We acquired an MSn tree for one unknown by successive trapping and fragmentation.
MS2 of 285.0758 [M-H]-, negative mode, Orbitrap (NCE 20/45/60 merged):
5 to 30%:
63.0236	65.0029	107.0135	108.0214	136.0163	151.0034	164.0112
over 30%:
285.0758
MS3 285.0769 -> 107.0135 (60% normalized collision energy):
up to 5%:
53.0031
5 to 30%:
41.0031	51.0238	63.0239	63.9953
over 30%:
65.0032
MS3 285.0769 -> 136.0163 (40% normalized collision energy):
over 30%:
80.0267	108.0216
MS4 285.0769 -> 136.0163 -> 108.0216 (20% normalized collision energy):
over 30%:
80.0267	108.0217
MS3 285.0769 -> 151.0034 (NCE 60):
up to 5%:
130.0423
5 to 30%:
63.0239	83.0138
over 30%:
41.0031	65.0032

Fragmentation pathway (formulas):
C16H13O5- -(C10H10O3)-> C6H3O2-
C16H13O5- -(C9H9O2)-> C7H4O3- -(CO)-> C6H4O2-
C16H13O5- -(C9H10O)-> C7H3O4-
Q: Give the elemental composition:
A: C16H14O5
Q: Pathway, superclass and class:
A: Shikimates and Phenylpropanoids > Flavonoids
Q: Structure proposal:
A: COc1ccc(C2CC(=O)c3c(O)cc(O)cc3O2)cc1
Q: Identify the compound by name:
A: Isosakuranetin
Q: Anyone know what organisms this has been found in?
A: Chromolaena odorata, Artemisia campestris, Populus tremuloides, Populus grandidentata and others
